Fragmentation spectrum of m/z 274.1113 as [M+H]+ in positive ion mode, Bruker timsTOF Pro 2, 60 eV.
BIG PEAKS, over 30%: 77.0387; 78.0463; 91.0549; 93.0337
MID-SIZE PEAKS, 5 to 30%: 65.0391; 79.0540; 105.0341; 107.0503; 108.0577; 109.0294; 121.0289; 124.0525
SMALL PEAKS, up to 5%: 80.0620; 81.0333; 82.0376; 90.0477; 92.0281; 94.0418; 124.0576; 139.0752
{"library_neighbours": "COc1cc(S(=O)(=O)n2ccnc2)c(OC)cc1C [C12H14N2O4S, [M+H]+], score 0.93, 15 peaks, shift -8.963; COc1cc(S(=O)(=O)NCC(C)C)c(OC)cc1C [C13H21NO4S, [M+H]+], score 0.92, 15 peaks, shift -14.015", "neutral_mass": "273.1035", "formula": "C12H19NO4S", "smiles": "COc1cc(S(=O)(=O)NC(C)C)c(OC)cc1C", "name": "2,5-dimethoxy-4-methyl-N-(propan-2-yl)benzene-1-sulfonamide"}
